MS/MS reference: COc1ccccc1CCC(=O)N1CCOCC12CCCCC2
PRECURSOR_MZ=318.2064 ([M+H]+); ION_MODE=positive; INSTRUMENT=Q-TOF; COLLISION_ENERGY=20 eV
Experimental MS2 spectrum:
tall at m/z 206.1179 224.1285 318.2066.
medium at m/z 156.1389 207.1169 121.0657 163.0759.
short at m/z 95.0863 135.0811.
